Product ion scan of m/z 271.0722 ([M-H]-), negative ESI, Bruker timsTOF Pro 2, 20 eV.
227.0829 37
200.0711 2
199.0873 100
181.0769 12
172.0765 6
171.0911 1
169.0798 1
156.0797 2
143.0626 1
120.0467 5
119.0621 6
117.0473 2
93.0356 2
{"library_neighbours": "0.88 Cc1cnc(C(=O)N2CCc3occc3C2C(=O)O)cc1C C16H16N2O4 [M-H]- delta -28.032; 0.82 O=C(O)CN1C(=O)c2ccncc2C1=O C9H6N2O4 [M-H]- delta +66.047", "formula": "C14H12N2O4", "precursor_ion": "C14H11N2O4-", "smiles": "c1cc2c(o1)CCN(C(=O)c1ccccn1)C2C(=O)O"}
